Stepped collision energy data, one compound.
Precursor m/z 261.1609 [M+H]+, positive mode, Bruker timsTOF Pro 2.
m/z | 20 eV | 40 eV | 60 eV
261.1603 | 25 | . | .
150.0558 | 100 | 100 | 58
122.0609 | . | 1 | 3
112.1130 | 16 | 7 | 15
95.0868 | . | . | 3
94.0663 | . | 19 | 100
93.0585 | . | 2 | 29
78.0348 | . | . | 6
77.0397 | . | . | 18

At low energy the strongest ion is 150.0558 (C8H8NO2+), but at high energy 94.0663 (C6H8N+) outgrows it.
- Annotate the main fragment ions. 150.0558 C8H8NO2+, 112.1130 C7H14N+, 94.0663 C6H8N+, 93.0585 C6H7N+, 77.0397 C6H5+
- What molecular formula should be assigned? C15H20N2O2
- Inferred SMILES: c1(C(=O)N2CC3CCCC3C2)c(C)cc(C)[nH]c1=O
